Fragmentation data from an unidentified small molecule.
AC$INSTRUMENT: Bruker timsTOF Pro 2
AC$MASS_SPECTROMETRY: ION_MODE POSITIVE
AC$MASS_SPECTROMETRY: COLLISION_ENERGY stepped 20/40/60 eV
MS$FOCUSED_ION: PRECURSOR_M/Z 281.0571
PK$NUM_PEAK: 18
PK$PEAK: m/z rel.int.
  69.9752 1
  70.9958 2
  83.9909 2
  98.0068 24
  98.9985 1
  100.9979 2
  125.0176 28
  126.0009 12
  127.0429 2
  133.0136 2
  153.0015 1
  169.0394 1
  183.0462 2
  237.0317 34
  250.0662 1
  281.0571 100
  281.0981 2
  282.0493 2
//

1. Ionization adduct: [M+H-CH3OH]+
2. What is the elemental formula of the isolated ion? C10H12F3N2O2S+
3. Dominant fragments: 237.0317 C8H8F3N2OS+, 126.0009 C5H4NOS+
4. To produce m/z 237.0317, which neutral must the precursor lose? C2H4O
5. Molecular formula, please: C11H15F3N2O3S
6. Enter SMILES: C(C(O)C(F)(F)F)N(CCOC)C(=O)c1cc(C)sn1
